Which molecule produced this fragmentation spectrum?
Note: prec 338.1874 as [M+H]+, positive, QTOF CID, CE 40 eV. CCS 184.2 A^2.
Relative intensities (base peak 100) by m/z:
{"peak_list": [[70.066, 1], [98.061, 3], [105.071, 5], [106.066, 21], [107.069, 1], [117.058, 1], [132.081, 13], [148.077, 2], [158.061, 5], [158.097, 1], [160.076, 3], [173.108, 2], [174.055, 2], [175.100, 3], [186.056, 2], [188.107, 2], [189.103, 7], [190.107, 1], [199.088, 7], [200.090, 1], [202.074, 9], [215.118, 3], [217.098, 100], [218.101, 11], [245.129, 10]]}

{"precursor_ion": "C20H24N3O2+", "formula": "C20H23N3O2", "rdbe": "11", "groups": "lactam; urea; benzene ring", "smiles": "Cc1cccc(C)c1NC(=O)N(C)C1CCN(c2ccccc2)C1=O"}
